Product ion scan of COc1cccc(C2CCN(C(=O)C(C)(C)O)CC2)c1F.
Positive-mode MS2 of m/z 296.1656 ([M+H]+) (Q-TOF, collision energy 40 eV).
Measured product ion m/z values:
98.098 4
139.056 5
165.072 3
179.087 2
193.103 2
208.114 15
220.113 4
235.137 21
250.161 100
